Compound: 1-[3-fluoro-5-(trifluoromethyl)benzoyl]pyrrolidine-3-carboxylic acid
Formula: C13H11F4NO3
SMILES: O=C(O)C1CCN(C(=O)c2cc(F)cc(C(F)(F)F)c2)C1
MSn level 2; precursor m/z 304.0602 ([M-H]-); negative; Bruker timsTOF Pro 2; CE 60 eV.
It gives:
m/z (Th);RelativeIntensity %
73.009;8
92.996;47
116.996;9
123.005;12
143.011;100
163.018;29
CCS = 165.2
